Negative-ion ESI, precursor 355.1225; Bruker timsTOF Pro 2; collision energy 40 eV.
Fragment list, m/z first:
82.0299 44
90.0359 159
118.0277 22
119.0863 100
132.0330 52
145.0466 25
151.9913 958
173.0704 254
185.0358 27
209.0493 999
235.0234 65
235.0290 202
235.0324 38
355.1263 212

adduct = [M-H]-
formula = C20H21ClN2O2
smiles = CCC(C(=O)Nc1ccc(C(=O)NC2CC2)c(Cl)c1)c1ccccc1
